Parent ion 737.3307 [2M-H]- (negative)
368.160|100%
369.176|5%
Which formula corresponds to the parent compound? C20H23N3O4. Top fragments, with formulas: 368.160 C20H22N3O4-. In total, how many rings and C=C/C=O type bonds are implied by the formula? 11. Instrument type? Bruker timsTOF Pro 2. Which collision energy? 20 eV.
